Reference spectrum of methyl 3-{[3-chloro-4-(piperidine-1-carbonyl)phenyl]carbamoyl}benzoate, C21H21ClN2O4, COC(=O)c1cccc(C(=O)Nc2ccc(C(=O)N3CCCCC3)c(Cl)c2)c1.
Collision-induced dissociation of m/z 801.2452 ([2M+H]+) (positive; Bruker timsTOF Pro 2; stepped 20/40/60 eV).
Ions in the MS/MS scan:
weak [up to 5%]: 316.037 [C16H11ClNO4+], 369.100 [C20H18ClN2O3+] | medium [5 to 30%]: 286.027 [C15H9ClNO3+] | strong [over 30%]: 401.127 [C21H22ClN2O4+]
CCS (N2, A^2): 282.1
